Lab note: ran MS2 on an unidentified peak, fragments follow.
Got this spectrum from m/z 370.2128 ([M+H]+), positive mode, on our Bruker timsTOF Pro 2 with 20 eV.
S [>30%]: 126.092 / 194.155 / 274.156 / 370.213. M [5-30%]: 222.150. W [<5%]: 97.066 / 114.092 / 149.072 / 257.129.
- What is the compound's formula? C21H27N3O3
- Which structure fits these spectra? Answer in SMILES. Cc1cc(-c2noc(C3CCC(NC(=O)C4CCCC4)CC3)n2)ccc1O
